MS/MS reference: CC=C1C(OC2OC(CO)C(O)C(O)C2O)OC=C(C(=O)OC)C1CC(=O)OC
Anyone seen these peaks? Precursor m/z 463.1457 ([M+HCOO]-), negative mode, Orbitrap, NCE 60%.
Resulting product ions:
44.9978 100
68.9979 6
69.0343 7
101.0241 11
125.0241 7
185.0450 14
255.0290 4
271.0234 8
300.0254 3
